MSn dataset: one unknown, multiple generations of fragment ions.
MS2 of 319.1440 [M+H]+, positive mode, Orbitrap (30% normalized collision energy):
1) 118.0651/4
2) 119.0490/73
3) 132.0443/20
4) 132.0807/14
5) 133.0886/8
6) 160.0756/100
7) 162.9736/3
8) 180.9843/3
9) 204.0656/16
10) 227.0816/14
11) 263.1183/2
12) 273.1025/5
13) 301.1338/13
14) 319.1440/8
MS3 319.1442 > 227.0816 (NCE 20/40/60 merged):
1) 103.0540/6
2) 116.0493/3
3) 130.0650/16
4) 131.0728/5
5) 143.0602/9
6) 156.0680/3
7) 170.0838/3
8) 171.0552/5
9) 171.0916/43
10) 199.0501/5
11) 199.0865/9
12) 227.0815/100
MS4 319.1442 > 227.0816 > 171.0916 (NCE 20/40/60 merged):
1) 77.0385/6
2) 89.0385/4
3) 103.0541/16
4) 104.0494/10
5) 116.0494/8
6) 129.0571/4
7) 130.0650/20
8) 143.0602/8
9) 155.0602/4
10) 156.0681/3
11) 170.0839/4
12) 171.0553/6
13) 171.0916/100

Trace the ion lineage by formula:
C20H19N2O2+ -(C7H8)-> C13H11N2O2+ -(C2O2)-> C11H11N2+
FORMULA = C20H18N2O2
SMILES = Cc1ccc(-c2cc(C(=O)N3CCCc4ccccc43)no2)cc1
